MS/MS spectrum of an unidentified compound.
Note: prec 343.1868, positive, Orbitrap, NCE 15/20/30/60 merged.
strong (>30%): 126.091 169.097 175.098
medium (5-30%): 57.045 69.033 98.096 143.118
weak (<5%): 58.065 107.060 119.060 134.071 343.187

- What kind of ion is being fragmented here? [M+H]+
- Assign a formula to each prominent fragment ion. 175.098 C9H11N4+, 169.097 C8H13N2O2+, 143.118 C7H15N2O+, 126.091 C7H12NO+, 69.033 C4H5O+
- Molecular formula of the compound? C17H22N6O2
- What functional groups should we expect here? lactam, urea, benzene ring
- Give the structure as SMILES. Cc1nc(-c2cccc(NC(=O)NC(C)CN3CCCC3=O)c2)n[nH]1
